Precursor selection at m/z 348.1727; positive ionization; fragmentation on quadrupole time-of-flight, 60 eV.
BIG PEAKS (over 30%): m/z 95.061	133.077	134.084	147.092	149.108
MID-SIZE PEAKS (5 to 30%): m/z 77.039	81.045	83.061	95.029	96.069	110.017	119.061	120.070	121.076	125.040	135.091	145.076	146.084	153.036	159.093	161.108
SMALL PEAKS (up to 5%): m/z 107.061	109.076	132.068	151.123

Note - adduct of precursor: [M+H]+. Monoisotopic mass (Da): 347.1645. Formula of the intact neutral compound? C18H22FN3O3. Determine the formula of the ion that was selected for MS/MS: C18H23FN3O3+. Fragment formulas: 153.036 C8H6FO2+, 149.108 C9H13N2+, 134.084 C8H10N2+, 96.069 C5H8N2+, 95.061 C5H7N2+. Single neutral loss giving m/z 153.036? C10H17N3O. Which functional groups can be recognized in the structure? amide, methoxy, benzene ring, imidazole, aryl fluoride. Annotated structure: COc1cc(C(=O)NC(c2nccn2C)C2CCOCC2)ccc1F. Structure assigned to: 4-fluoro-3-methoxy-N-[(1-methyl-1H-imidazol-2-yl)(oxan-4-yl)methyl]benzamide.
